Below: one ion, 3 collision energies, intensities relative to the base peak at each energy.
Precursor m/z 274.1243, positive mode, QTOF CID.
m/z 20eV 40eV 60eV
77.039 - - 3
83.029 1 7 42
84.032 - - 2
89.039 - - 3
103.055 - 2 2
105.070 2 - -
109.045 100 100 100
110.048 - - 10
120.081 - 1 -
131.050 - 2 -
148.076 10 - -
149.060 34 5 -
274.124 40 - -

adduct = [M+H]+
fragments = 149.060 C9H9O2+, 109.045 C7H6F+
formula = C16H16FNO2
smiles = Cc1ccc(C(=O)NCc2ccc(F)cc2)cc1CO
